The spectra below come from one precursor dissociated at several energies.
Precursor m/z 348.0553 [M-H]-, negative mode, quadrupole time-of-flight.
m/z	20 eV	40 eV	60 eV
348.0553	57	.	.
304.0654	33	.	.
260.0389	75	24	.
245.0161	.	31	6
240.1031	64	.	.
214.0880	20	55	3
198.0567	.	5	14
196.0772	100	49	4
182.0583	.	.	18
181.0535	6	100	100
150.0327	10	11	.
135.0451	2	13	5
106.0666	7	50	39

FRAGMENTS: 304.0654 C15H14NO4S-; 260.0389 C13H10NO3S-; 135.0451 C8H7O2-; 106.0666 C7H8N-
FORMULA: C16H15NO6S
SMILES: CN(c1ccccc1C(=O)O)S(=O)(=O)c1cccc2c1OCCO2
